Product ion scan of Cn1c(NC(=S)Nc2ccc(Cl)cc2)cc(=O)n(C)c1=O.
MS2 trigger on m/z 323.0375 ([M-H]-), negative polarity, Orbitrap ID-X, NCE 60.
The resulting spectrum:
> 30 % | 97.041 [C4H5N2O-], 154.063 [C6H8N3O2-]
5–30 % | 40.019, 65.999, 175.007
≤ 5 % | 79.030 [C4H3N2-], 41.998 [CNO-]
